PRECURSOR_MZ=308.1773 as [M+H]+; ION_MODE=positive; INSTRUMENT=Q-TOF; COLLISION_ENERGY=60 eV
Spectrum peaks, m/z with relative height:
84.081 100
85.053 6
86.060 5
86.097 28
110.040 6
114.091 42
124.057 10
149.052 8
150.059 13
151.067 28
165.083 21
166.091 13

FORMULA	C16H22FN3O2
SMILES	C1CN(C)c2cc(F)ccc2N1C(=O)C1CN(CC)CCO1
